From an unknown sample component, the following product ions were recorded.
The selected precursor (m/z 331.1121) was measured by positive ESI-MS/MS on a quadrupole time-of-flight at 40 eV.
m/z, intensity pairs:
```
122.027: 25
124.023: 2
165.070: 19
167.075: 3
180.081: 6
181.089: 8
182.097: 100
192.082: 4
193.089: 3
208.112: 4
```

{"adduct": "[M+H]+", "neutral_mass": "330.1038", "formula": "C17H18N2O3S", "rdbe": "10", "smiles": "CC(NS(C)(=O)=O)C(=O)Nc1ccc2c(c1)Cc1ccccc1-2"}
